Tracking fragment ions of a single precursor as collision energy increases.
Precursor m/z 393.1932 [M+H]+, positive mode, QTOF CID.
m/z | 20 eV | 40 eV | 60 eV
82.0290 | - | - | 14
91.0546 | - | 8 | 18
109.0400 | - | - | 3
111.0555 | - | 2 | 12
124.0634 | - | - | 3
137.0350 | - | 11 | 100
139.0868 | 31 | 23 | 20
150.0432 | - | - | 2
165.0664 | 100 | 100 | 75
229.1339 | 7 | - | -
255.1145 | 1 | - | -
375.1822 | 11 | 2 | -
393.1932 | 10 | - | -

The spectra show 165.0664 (C8H9N2O2+) as the strongest signal at low energy, with 137.0350 (C6H5N2O2+) taking its place at high energy.
Question: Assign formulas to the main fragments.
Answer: 375.1822 C22H23N4O2+, 165.0664 C8H9N2O2+, 139.0868 C7H11N2O+, 137.0350 C6H5N2O2+, 111.0555 C5H7N2O+, 91.0546 C7H7+, 82.0290 C4H4NO+
Question: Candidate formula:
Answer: C22H24N4O3
Question: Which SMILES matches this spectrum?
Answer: CCn1ccc(=O)c(NC(=O)C2CCOC2c2cnn(Cc3ccccc3)c2)c1
